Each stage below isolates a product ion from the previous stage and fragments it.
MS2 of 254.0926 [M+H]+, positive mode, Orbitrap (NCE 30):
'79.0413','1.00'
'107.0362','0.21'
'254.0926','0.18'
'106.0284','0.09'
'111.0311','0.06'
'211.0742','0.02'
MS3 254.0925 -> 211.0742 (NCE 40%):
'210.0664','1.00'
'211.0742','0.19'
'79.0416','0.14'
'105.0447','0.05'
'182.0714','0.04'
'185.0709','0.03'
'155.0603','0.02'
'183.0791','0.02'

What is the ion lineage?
C14H12N3O2+ -(C2H3O)-> C12H9N3O+
So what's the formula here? C14H11N3O2
Annotated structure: COc1ccccc1-c1noc(-c2ccncc2)n1
What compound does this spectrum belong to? 4-[3-(2-methoxyphenyl)-1,2,4-oxadiazol-5-yl]pyridine
